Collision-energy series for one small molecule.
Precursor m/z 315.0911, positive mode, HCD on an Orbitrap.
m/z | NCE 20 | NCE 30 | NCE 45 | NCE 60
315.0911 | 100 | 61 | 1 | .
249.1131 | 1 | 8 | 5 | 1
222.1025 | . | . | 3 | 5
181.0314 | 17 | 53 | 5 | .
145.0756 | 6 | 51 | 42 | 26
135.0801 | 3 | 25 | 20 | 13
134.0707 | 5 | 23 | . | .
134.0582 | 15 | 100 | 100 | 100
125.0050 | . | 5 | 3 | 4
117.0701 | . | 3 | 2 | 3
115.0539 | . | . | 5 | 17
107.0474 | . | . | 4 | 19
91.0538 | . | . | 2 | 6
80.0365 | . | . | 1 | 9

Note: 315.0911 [C15H15N4O2S+] is the top peak at low CE, replaced by 134.0582 [C6H6N4+] once the energy is high.
PRECURSOR_TYPE:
[M+H]+
Q: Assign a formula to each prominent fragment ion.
181.0314 C9H9O2S+, 134.0582 C6H6N4+, 115.0539 C9H7+
What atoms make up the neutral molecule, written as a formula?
C15H14N4O2S
Any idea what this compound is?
N-{[1,2,4]TRIAZOLO[4,3-A]PYRIDIN-8-YL}-2,3-DIHYDRO-1H-INDENE-5-SULFONAMIDE
Predicted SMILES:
O=S(=O)(Nc1cccn2cnnc12)c1ccc2c(c1)CCC2
